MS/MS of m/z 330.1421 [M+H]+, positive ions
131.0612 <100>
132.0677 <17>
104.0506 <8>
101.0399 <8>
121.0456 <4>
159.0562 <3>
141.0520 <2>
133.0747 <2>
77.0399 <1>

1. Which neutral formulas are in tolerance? C10H24N3O7P (-1.1 ppm), C18H17F2N3O (+2.6 ppm), C12H19F4N3O3 (-4.3 ppm); 46 CHNOPSFCl formulas within 10 ppm
2. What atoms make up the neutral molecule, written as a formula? C18H17F2N3O
3. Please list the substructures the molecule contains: amide, benzene ring, pyridine, aryl fluoride
4. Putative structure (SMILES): CC(c1c(F)cccc1F)N(C)C(=O)Cc1c[nH]c2ncccc12
5. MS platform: Bruker timsTOF Pro 2
6. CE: 60 eV
7. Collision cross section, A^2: 180.2
